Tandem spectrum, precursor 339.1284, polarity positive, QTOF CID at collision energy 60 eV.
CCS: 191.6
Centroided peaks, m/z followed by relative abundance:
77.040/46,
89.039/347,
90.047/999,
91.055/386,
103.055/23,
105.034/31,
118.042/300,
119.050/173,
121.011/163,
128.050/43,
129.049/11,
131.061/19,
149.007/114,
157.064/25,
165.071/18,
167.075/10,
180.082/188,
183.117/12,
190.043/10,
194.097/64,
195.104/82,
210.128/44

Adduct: [M+H]+
Formula: C18H18N4OS
Smiles: CCc1cccc(NC(=O)c2ccc(CSc3nnc[nH]3)cc2)c1
